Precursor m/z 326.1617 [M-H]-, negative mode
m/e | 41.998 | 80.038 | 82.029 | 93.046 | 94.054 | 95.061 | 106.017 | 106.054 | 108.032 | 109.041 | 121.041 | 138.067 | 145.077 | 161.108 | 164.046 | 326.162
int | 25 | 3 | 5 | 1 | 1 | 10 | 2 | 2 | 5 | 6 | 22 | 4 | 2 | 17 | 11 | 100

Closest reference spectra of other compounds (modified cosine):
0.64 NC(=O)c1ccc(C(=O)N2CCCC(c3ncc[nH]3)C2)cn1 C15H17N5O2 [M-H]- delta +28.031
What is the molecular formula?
C17H21N5O2
Can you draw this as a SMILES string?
Cn1nccc1C12CCC(C1)C2C(=O)NCCc1cnc(=O)[nH]c1
MS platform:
Orbitrap ID-X, MSn scans merged into one pseudo-MS2
Energy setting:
NCE 20/40/45/60 merged
